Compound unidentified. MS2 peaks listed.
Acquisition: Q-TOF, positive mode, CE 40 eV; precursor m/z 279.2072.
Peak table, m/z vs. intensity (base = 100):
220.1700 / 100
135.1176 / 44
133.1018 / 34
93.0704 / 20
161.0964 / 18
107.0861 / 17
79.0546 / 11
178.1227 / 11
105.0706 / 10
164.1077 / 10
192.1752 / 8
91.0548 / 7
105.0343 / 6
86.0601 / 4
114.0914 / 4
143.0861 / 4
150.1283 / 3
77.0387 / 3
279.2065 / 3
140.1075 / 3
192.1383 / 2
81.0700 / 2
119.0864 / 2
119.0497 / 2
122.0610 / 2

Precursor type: [M+H]+
Neutral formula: C16H26N2O2
Give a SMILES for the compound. CCCNC(=O)C12CC3CC(CC(NC(C)=O)(C3)C1)C2
What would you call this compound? 3-acetamido-N-propyladamantane-1-carboxamide
